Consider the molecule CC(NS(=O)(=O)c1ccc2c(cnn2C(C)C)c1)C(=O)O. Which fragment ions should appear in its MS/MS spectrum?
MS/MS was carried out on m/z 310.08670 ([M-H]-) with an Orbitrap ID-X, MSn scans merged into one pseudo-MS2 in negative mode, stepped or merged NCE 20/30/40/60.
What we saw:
61.97053 18
63.96236 14
77.96552 8
78.97335 17
79.98116 25
117.04589 22
131.04892 45
159.09270 33
196.01863 19
223.05446 54
238.06557 100
310.08611 14
